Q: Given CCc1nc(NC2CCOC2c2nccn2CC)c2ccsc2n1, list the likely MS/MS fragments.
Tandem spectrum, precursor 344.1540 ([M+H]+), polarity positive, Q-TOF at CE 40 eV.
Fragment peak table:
mass <- c(69.045, 95.024, 97.076, 109.076, 119.061, 123.056, 135.092, 137.071, 137.108, 147.092, 163.032, 165.103, 180.060, 218.075, 230.075, 248.086, 311.119, 314.142, 326.144)
I <- c(21, 29, 96, 85, 25, 264, 79, 86, 46, 82, 31, 999, 59, 31, 73, 42, 42, 21, 81)
assignment <- c("C3H5N2+", "C4H3N2O+", "C5H9N2+", "C6H9N2+", "C7H7N2+", "C6H7N2O+", "C8H11N2+", "C7H9N2O+", "C8H13N2+", "C9H11N2+", "C8H7N2S+", "C9H13N2O+", "C8H10N3S+", "C11H12N3S+", "C12H12N3S+", "C12H14N3OS+", "C16H17N5S+", "C16H20N5S+", "C17H20N5S+")
Collision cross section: 180.8
